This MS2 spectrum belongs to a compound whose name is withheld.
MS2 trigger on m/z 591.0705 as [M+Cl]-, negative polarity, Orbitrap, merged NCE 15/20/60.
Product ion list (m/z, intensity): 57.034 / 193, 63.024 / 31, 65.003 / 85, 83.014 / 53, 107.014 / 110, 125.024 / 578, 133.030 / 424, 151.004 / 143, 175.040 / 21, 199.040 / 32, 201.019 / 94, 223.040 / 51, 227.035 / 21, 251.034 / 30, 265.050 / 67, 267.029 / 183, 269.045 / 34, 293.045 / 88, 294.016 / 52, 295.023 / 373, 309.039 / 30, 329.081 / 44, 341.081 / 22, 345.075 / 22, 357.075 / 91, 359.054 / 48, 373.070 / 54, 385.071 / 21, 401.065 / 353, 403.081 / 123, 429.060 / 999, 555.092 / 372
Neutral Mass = 556.1006
Precursor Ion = C30H20ClO11-
Fragments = 555.092 C30H19O11-; 267.029 C15H7O5-; 151.004 C7H3O4-; 133.030 C8H5O2-; 125.024 C6H5O3-
Neutral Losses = ClH (hydrogen chloride) to 555.092
Diagnostic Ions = 151.004 = flavonoid A-ring RDA ion (1,3A-)
Formula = C30H20O11
Rdbe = 21
Class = Flavonoids / Biflavonoids and polyflavonoids
Groups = ketone, phenol, benzene ring
Name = 3'-Hydroxy-Volkensiflavon
Smiles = O=C1c2c(O)cc(O)cc2OC(c2ccc(O)c(O)c2)C1c1c(O)cc(O)c2c(=O)cc(-c3ccc(O)cc3)oc12
Reported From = Garcinia nervosa
